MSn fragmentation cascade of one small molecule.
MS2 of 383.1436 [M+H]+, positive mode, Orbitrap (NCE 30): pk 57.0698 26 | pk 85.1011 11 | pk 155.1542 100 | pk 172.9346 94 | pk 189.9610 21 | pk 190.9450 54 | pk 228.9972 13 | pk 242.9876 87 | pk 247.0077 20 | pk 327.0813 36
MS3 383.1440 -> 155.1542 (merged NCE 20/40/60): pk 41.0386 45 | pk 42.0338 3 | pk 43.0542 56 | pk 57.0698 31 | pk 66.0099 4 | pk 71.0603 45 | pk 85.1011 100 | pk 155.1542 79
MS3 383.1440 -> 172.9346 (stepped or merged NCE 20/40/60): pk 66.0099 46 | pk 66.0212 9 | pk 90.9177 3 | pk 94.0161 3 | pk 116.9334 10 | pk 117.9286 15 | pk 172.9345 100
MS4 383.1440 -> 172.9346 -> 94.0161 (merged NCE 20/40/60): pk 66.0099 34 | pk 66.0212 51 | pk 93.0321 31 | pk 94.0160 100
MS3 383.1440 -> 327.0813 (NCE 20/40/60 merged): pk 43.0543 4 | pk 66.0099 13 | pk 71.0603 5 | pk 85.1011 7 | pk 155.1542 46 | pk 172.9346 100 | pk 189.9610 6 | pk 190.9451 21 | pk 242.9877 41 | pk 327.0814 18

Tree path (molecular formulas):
C17H28BrN4O+ -(C8H9BrN2O)-> C9H19N2+
C17H28BrN4O+ -(C13H26N2)-> C4H2BrN2O+ -(Br)-> C4H2N2O+
C17H28BrN4O+ -(C4H8)-> C13H20BrN4O+
Formula: C17H27BrN4O
Smiles: CCC(CC)CN(CCC#N)C(=O)c1nn(C(C)(C)C)cc1Br
